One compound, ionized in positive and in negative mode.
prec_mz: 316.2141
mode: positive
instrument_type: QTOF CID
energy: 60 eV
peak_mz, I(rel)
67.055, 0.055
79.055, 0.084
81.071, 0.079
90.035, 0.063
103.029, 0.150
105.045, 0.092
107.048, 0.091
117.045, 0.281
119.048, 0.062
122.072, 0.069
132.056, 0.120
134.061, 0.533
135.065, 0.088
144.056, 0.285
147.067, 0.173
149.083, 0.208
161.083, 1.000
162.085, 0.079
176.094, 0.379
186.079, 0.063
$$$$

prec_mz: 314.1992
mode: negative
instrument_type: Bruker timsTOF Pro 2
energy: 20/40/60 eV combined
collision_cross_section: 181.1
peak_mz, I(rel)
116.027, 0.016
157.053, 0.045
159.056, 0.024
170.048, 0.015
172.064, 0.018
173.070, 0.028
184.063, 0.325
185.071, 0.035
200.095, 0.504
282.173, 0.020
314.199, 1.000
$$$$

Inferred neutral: 315.2068 from 316.2141 as [M+H]+; 315.2065 from 314.1992 as [M-H]-
Best-fit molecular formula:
C17H25N5O
Annotate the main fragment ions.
from the [M+H]+ precursor, 176.094 C8H10N5+, 161.083 C8H9N4+, 147.067 C7H7N4+, 144.056 C8H6N3+, 132.056 C7H6N3+
SMILES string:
C(C)C1(CC)C(OC)CC1N(C)c1ncnc2nc(N)ccc12
